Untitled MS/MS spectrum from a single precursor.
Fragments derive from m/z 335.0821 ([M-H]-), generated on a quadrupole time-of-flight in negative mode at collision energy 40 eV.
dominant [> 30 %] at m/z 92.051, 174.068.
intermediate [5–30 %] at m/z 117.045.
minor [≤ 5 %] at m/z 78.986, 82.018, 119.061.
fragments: 174.068 C9H8N3O-; 117.045 C7H5N2-; 92.051 C6H6N-
formula: C14H16N4O4S
rdbe: 9
groups: amide, lactam, benzene ring
name: N-(1,1-dioxo-1lambda6-thiolan-3-yl)-6-oxo-1-phenyl-1,4,5,6-tetrahydro-1,2,4-triazine-3-carboxamide
smiles: O=C(NC1CCS(=O)(=O)C1)C1=NN(c2ccccc2)C(=O)CN1
